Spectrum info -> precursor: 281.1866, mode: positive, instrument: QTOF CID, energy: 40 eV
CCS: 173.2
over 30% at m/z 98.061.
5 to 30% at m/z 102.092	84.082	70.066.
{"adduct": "[M+H]+", "fragments": "102.092 C5H12NO+; 98.061 C5H8NO+; 84.082 C5H10N+; 70.066 C4H8N+", "formula": "C15H24N2O3", "rdbe": "5", "smiles": "O=C1CCCC(C(=O)N2CCC(OCC3CC3)CC2)N1"}
